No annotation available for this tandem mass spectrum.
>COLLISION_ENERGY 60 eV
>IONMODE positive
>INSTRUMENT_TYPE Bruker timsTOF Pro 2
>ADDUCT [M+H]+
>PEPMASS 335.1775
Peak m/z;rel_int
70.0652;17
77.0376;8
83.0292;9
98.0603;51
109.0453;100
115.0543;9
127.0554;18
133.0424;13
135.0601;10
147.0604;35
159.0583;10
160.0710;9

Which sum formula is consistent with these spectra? C18H23FN2O3. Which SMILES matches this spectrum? CN1CC(C(=O)NCC2(c3cccc(F)c3)CCOCC2)CC1=O.
